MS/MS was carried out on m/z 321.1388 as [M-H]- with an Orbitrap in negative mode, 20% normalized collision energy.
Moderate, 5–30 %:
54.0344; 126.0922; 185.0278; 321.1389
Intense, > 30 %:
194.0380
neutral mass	322.1448
candidate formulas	C13H16F2N8 (-1.6 ppm), C23H18N2 (-2.9 ppm), C10H22F4N4OS (+3.2 ppm), C17H23ClN2O2 (+3.9 ppm); 16 CHNOPSFCl formulas within 5 ppm
formula	C17H23ClN2O2
smiles	CCC(NC(=O)N1C2CCC1C(CO)C2)c1ccc(Cl)cc1
